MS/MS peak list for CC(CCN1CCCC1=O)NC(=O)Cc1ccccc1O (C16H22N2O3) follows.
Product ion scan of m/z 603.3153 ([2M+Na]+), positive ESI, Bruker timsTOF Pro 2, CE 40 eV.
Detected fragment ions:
strong (>30%): 313.1524 [C16H22N2NaO3+]
medium (5-30%): 179.1162 [C8H16N2NaO+]
weak (<5%): 81.0697 [C6H9+] 140.1092 172.1134 [C12H14N+]
